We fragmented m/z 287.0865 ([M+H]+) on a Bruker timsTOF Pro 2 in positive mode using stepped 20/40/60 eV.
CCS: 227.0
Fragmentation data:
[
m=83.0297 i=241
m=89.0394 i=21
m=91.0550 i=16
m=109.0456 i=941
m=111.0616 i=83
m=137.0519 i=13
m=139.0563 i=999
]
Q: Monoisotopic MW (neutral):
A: 286.0787
Q: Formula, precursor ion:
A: C12H16FN2O3S+
Q: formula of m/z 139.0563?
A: C8H8FO+
Q: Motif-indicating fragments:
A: 109.0456 = fluorobenzyl
Q: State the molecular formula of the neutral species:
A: C12H15FN2O3S
Q: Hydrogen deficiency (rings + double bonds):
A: 6
Q: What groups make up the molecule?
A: amide; methoxy; urea; thioether; benzene ring; aryl fluoride
Q: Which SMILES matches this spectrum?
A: CNC(=O)NC(=O)CSCc1cc(F)ccc1OC
